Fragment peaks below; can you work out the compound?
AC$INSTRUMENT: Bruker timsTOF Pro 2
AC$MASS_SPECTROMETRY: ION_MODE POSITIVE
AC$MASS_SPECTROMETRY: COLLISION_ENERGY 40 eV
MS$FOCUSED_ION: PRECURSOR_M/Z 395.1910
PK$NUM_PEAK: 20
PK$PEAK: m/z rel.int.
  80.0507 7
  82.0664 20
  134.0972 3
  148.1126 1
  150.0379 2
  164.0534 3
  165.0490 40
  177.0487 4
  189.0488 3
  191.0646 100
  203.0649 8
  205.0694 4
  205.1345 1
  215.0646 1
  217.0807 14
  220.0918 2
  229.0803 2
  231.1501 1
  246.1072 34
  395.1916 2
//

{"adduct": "[M+H]+", "neutral_mass": "394.1827", "precursor_ion": "C22H27N4OS+", "fragments": "246.1072 C13H16N3S+; 191.0646 C10H11N2S+; 165.0490 C8H9N2S+", "formula": "C22H26N4OS", "rdbe": "12", "groups": "amide, tertiary amine, aniline nitrogen, benzene ring, piperazine, thiazole", "smiles": "Cc1ccc2sc(N3CCN(CC(=O)Nc4c(C)cccc4C)CC3)nc2c1"}
